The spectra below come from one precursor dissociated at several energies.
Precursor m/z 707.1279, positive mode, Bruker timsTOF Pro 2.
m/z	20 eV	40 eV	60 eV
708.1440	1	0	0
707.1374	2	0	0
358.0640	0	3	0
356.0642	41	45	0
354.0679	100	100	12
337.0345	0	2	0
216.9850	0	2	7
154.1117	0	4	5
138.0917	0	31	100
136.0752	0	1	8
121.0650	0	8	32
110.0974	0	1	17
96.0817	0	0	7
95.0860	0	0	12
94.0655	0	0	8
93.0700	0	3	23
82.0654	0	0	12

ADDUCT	[2M+H]+
FORMULA	C15H16ClN3O3S
SMILES	N#Cc1c(Cl)cccc1S(=O)(=O)NC1CCC(=O)NC12CCC2
